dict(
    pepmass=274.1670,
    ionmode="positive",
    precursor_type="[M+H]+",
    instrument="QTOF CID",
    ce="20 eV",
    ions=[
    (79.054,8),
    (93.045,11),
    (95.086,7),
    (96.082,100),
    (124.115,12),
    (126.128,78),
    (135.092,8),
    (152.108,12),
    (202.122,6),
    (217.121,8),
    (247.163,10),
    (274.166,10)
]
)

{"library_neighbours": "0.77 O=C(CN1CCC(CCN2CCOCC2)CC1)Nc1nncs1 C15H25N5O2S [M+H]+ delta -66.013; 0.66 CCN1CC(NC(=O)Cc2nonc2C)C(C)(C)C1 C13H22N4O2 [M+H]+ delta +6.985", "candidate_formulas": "C14H19N5O (+2.8 ppm), C13H24ClN3O (-3.9 ppm), C14H27NS2 (+4.5 ppm), C13H23NO5 (+7.7 ppm); 10 CHNOPSFCl formulas within 10 ppm", "formula": "C14H19N5O", "fragments": "152.108 C9H14NO+, 126.128 C8H16N+, 96.082 C6H10N+, 95.086 C7H11+, 79.054 C6H7+", "smiles": "n1nnn2cc(C(=O)N3CCCCCC3CC)ccc12"}
